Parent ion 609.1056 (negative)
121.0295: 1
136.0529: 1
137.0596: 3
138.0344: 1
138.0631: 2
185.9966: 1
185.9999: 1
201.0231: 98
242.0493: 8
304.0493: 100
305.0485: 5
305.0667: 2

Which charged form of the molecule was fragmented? [2M-H]-
Q: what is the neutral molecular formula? C11H15NO7S
Formula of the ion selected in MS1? C22H29N2O14S2-
Give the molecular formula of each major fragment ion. 304.0493 C11H14NO7S-; 242.0493 C10H12NO4S-; 201.0231 C8H9O4S-; 137.0596 C8H9O2-
Which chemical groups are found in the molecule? carboxylic acid; alcohol; methoxy; sulfonamide; benzene ring
Propose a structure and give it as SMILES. c1(OC)ccc(S(=O)(=O)NC(CO)C(=O)O)cc1OC
Putative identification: 2-(3,4-dimethoxybenzenesulfonamido)-3-hydroxypropanoic acid
Instrument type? Bruker timsTOF Pro 2
CE: stepped 20/40/60 eV
Collision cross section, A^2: 221.1
